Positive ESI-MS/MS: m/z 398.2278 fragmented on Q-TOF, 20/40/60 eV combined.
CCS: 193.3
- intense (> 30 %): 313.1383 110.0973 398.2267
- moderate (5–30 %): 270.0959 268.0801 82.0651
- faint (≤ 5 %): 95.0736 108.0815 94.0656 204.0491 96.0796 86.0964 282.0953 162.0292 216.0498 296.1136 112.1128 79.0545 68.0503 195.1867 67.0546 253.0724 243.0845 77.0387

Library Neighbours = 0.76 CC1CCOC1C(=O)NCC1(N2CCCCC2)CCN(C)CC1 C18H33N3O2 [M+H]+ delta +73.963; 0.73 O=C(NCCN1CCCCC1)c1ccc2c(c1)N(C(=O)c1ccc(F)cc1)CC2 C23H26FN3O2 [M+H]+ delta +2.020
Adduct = [M+H]+
Neutral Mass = 397.2202
Formula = C18H26F3N7
Fragments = 313.1383 C13H16F3N6+, 270.0959 C11H11F3N5+, 110.0973 C7H12N+
Smiles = CN1CCC(CNc2cc(C(F)(F)F)nc3ncnn23)(N2CCCCC2)CC1
